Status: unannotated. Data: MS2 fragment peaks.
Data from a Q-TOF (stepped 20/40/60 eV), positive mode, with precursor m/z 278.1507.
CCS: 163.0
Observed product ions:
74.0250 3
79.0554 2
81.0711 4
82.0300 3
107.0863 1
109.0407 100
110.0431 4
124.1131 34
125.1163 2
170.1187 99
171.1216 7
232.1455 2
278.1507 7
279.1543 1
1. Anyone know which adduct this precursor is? [M+H]+
2. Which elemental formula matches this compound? C14H19N3O3
3. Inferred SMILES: Cc1[nH]ncc1C(=O)N1C(C(=O)O)CC2CCCCC21
